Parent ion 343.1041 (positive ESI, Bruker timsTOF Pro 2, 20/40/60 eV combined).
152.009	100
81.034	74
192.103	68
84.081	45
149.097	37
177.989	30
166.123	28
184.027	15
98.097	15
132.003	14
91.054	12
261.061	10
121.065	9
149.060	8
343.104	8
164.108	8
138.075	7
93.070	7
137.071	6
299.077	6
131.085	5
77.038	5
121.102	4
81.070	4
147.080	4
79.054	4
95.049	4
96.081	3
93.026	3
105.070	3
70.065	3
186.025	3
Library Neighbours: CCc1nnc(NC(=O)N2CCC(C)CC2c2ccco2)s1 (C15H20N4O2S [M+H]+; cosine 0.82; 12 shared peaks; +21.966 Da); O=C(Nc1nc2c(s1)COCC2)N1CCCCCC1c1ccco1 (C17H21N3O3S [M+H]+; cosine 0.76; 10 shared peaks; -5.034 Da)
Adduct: [M+H]+
Formula: C14H16F2N4O2S
Smiles: CC1CCN(C(=O)Nc2nnc(C(F)F)s2)C(c2ccco2)C1
